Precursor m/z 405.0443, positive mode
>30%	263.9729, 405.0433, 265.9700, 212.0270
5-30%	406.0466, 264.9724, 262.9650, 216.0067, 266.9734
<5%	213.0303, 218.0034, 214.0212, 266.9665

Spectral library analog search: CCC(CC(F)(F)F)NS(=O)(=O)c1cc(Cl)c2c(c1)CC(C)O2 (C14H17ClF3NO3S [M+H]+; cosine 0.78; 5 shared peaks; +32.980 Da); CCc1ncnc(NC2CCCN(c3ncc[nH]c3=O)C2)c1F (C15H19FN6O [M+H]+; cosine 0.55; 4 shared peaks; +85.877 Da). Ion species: [M+Na]+. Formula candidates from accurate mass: C28H11Cl (+0.4 ppm), C10H15F4N2O7P (-0.6 ppm), C20H15ClN2O2S (+2.1 ppm), C9H14F4N4O6S (-5.1 ppm), C15H15ClF4N2OS (+5.5 ppm); 198 CHNOPSFCl formulas within 10 ppm. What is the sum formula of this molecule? C20H15ClN2O2S. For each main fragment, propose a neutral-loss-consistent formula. 263.9729 C9H6ClN2NaO2S+, 262.9650 C9H5ClN2NaO2S+. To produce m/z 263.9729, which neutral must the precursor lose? C11H9. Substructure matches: benzene ring; aryl chloride. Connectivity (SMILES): c12ccccc1cccc2CS(=O)Cc1nc(-c2ccccc2Cl)no1. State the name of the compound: 3-(2-chlorophenyl)-5-{[(naphthalen-1-yl)methanesulfinyl]methyl}-1,2,4-oxadiazole. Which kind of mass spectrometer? Bruker timsTOF Pro 2. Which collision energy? 20 eV. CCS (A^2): 176.6.
